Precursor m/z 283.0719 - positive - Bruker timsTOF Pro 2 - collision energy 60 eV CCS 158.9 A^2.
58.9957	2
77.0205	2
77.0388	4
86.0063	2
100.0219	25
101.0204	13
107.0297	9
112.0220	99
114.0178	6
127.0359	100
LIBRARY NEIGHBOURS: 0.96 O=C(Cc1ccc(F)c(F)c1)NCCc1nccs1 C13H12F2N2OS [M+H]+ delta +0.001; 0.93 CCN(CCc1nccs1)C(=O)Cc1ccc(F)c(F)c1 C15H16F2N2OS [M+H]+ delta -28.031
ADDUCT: [M+H]+
NEUTRAL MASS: 282.0638
CANDIDATE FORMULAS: C13H12F2N2OS (+2.8 ppm), C13H15O5P (-3.9 ppm), C9H19N2O2PS2 (+7.3 ppm), C8H7FN8O3 (+7.5 ppm); 46 CHNOPSFCl formulas within 10 ppm
FORMULA: C13H12F2N2OS
FRAGMENTS: 127.0359 C7H5F2+, 112.0220 C5H6NS+, 107.0297 C7H4F+, 100.0219 C4H6NS+, 77.0388 C6H5+
DIAGNOSTIC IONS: 77.0388 = phenyl
SMILES: O=C(Cc1c(F)cccc1F)NCCc1nccs1
